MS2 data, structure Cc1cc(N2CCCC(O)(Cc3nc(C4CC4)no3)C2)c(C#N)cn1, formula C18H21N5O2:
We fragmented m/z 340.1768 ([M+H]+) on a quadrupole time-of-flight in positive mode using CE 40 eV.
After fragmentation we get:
134.0718	27	C7H8N3+
146.0724	104	C8H8N3+
160.0882	35	C9H10N3+
188.1194	41	C11H14N3+
212.1192	97	C13H14N3+
216.1139	999	C12H14N3O+
240.1139	25
CCS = 184.3
